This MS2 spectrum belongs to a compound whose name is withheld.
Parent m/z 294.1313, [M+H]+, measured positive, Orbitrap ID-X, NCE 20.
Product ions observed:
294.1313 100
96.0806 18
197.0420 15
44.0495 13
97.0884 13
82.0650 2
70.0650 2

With [M+H]+ as the ion type, we get M = 294.1313 - 1.0073 = 293.1240.
We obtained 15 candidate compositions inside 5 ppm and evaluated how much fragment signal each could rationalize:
C13H18F3NO3 +0.5 ppm, 100%
C19H19NS +0.7 ppm, 100%
C11H15N7O3 +1.3 ppm, 100%
C9H17F2N7S +2.1 ppm, 100%
C11H23N3O2S2 +2.9 ppm, 100%
No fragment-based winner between C19H19NS and C11H15N7O3; C19H19NS is assigned (+0.7 ppm, RDBE 11).
Fragment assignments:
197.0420 C13H9S+, loss of C6H11N
97.0884 C6H11N+, loss of C13H9S
96.0806 C6H10N+, loss of C13H10S
44.0495 C2H6N+, loss of C17H14S
Based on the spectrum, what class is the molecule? 1-benzothiopyrans
So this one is pimethixene, C19H19NS, with SMILES CN1CCC(=C2c3ccccc3Sc3ccccc32)CC1.
Similar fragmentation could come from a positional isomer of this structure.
